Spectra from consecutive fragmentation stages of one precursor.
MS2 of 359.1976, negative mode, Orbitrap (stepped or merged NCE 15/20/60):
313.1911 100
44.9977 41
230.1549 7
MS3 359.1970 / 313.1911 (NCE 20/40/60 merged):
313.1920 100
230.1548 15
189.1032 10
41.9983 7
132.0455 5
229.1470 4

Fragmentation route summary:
C20H27N2O4-, minus CH2O2 gives C19H25N2O2-
ADDUCT	[M+HCOO]-
FORMULA	C19H26N2O2
SMILES	O=C(CCC1CCCC1)Nc1ccc(CC(=O)NC2CC2)cc1
